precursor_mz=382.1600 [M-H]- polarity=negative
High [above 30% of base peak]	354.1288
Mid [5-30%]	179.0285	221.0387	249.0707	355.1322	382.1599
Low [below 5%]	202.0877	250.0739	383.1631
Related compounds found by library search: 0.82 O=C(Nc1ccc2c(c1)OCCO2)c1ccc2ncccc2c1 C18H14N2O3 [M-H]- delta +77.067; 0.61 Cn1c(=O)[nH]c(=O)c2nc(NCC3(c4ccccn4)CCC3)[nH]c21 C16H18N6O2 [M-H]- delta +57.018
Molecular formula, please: C21H25N3O2S
Write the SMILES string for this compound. Cc1csc(C2(NC(=O)C3CC(=O)N(c4cccc(C)c4C)C3)CCC2)n1
Instrument: Bruker timsTOF Pro 2
Which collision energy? 20 eV
Collision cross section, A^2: 201.8
